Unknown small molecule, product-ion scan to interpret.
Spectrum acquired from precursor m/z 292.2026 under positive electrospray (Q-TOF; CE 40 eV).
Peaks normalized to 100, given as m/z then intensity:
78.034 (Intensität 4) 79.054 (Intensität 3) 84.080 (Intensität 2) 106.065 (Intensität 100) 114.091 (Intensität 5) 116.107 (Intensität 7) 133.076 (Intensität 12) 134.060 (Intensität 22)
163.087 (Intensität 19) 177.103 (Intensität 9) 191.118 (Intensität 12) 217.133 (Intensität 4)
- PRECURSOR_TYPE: [M+H]+
- What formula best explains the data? C16H25N3O2
- Compound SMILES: C1CN(C(=O)c2ncccc2CC)CCCN1C(C)CO
